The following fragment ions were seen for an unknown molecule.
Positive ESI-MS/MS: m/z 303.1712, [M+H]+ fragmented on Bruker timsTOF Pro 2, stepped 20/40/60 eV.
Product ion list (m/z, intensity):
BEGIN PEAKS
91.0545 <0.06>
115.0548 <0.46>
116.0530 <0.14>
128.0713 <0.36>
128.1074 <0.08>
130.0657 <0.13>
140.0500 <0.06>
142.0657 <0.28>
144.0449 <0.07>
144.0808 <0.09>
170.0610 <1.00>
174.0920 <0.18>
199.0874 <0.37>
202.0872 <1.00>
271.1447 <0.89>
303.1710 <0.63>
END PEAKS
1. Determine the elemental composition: C17H22N2O3
2. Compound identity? 2-(3-ethoxyazetidine-1-carbonyl)-1-(2-methoxyethyl)-1H-indole
3. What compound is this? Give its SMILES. N1(C(=O)c2cc3ccccc3n2CCOC)CC(OCC)C1
